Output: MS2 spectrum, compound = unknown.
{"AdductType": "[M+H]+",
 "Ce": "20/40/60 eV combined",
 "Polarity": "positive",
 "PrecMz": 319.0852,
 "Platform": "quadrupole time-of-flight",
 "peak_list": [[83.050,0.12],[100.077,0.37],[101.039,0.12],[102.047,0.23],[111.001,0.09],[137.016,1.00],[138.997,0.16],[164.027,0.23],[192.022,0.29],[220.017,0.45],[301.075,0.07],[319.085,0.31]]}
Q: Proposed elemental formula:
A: C16H15ClN2O3
Q: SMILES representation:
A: O=C(Cc1coc(-c2ccc(Cl)cc2)n1)NC1C2COCC21
